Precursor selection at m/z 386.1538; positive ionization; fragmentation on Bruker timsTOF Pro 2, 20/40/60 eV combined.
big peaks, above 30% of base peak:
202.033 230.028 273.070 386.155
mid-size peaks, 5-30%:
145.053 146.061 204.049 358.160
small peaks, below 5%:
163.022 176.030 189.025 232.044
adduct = [M+H]+
neutral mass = 385.1460
candidate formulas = C20H23N3O3S (+1.3 ppm), C16H25ClN5O2P (+8.0 ppm), C17H24ClF4NO2 (+8.7 ppm); 103 CHNOPSFCl formulas within 10 ppm
formula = C20H23N3O3S
fragments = 273.070 C14H13N2O2S+; 230.028 C12H8NO2S+; 202.033 C11H8NOS+
smiles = CC(C)CC1C(=O)NCCN1C(=O)c1cnc(-c2ccc3c(c2)CCO3)s1
